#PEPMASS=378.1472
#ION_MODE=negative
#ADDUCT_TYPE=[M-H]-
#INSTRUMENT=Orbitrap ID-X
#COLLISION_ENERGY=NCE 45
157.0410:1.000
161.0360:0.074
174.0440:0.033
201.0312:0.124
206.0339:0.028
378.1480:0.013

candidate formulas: C17H28F2NO2PS (-0.4 ppm), C13H23ClFN7O3 (+2.6 ppm), C21H21N3O4 (+3.4 ppm); 44 CHNOPSFCl formulas within 5 ppm
formula: C21H21N3O4
smiles: COc1ccc(C2CCCN2C(=O)Cn2c(=O)[nH]c3ccccc3c2=O)cc1
